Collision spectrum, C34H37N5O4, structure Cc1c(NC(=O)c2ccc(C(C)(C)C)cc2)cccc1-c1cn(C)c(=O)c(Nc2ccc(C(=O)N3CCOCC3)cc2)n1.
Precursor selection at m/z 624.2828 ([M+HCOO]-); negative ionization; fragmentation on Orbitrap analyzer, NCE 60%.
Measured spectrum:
# 30-100%
205.0980 [C11H13N2O2-]	230.0930 [C12H12N3O2-]	303.1493	315.1491
# 5-30%
92.0505 [C6H6N-]	143.0615 [C9H7N2-]	154.0537 [C10H6N2-]	232.1086	290.1543	299.1184	305.1650	494.2418
